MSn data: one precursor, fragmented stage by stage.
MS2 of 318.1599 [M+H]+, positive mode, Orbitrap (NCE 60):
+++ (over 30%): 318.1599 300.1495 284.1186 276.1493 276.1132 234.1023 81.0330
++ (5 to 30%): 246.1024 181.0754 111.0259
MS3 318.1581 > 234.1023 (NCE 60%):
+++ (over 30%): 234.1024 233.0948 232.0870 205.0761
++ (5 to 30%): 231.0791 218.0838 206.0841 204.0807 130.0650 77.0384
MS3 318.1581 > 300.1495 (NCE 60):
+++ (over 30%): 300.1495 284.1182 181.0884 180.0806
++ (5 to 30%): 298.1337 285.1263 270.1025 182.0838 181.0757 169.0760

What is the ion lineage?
C20H20N3O+ -(C5H8O)-> C15H12N3+
C20H20N3O+ -(H2O)-> C20H18N3+
Question: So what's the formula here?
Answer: C20H19N3O
Question: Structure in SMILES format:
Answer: CC1(C)CC(=O)c2c(nn(-c3ccccc3)c2-c2cccnc2)C1
